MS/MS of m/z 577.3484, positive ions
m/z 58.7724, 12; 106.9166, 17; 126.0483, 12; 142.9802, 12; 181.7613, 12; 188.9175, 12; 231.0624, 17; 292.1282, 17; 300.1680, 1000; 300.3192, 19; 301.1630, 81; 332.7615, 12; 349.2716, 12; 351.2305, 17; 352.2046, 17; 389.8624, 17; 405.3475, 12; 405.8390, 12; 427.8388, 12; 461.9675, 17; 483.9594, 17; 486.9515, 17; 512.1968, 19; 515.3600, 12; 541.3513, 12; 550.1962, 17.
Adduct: [2M+Na]+
Formula: C15H23N3O2
Fragments: 300.1680 C15H23N3NaO2+
Instrument: Bruker timsTOF Pro 2
Collision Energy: 60 eV
Ccs: 257.0
